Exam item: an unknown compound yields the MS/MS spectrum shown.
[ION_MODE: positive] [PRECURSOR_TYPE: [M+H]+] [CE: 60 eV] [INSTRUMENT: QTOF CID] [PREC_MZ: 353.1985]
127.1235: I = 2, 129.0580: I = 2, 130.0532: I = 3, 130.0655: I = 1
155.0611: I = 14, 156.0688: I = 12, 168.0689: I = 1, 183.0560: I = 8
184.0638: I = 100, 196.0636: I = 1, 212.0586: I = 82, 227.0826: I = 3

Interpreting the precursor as [M+H]+ gives M = 353.1985 - 1.0073, i.e. 352.1912 Da.
38 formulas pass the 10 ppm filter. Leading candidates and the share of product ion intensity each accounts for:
C13H24N10S +1.7 ppm, 16%
C20H24N4O2 +3.7 ppm, 100%
C17H28ClF3N2 +5.4 ppm, 36%
C13H21FN10O +8.1 ppm, 60%
Note: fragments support C20H24N4O2 best. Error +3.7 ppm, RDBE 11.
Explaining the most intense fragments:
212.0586 C12H8N2O2+, loss of C8H17N2
184.0638 C11H8N2O+, loss of C9H17N2O
183.0560 C11H7N2O+, loss of C9H18N2O
156.0688 C10H8N2+, loss of C10H17N2O2
155.0611 C10H7N2+, loss of C10H18N2O2
Matched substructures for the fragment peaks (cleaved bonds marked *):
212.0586 *Oc1ccccc1Nc1ncccc1C(*)=O
184.0638 *Oc1ccccc1Nc1ncccc1*
183.0560 *Oc1ccccc1Nc1ncccc1*
Matched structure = N-(2-methoxyphenyl)-3-{octahydropyrrolo[1,2-a]pyrazine-2-carbonyl}pyridin-2-amine, C20H24N4O2, COc1ccccc1Nc1ncccc1C(=O)N1CCN2CCCC2C1
Closely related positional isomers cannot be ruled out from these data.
